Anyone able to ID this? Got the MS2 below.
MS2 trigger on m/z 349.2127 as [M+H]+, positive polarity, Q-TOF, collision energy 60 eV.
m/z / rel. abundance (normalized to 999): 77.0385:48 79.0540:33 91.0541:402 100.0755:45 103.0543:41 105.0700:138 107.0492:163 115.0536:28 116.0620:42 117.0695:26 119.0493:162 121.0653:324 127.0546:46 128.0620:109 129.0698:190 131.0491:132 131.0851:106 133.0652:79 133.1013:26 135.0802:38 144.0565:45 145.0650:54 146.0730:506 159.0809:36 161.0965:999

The [M+H]+ assignment implies a neutral mass of 349.2127 - 1.0073 = 348.2054 Da.
Of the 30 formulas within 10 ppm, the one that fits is C19H28N2O4 (+1.5 ppm, RDBE 7).
Here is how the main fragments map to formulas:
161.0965 C11H13O+, loss of C8H16N2O3
146.0730 C10H10O+, loss of C9H19N2O3
129.0698 C10H9+, loss of C9H20N2O4
121.0653 C8H9O+, loss of C11H20N2O3
119.0493 C8H7O+, loss of C11H22N2O3
107.0492 C7H7O+, loss of C12H22N2O3
91.0541 C7H7+, loss of C12H22N2O4; benzyl/tropylium
For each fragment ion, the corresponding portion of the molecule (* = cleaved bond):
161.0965 *CCCC(*)c1cccc(OC)c1
146.0730 *CCC(*)c1cccc(OC)c1
121.0653 *C(*)c1cccc(OC)c1
119.0493 *C(*)c1cccc(OC)c1
It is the C19H28N2O4 compound drawn as COc1cccc(C2CCCN2C(=O)CNC2(CO)CCOCC2)c1.
